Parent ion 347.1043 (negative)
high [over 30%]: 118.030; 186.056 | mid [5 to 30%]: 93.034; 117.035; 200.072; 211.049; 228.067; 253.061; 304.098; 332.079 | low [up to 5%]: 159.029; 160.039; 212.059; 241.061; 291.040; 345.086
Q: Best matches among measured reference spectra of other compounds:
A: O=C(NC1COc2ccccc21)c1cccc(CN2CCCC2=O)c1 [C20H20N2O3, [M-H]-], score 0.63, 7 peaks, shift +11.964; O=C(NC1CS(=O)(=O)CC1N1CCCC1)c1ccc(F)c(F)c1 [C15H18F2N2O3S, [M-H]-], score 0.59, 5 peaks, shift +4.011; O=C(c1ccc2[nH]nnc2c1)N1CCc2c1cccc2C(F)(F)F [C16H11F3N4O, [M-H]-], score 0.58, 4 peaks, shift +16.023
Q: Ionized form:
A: [M-H]-
Q: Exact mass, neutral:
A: 348.1110
Q: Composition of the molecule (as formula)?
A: C20H16N2O4
Q: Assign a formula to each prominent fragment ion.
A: 332.079 C19H12N2O4-, 304.098 C19H14NO3-, 228.067 C13H10NO3-, 200.072 C12H10NO2-, 186.056 C11H8NO2-, 118.030 C7H4NO-, 117.035 C8H5O-, 93.034 C6H5O-
Q: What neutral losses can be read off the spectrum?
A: CHNO (isocyanic acid) to 304.098
Q: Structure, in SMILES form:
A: O=C(NC1COc2ccccc21)c1ccc2c(c1)C(=O)N(C1CC1)C2=O
Q: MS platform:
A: Bruker timsTOF Pro 2
Q: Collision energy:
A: 40 eV
Q: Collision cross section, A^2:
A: 188.0
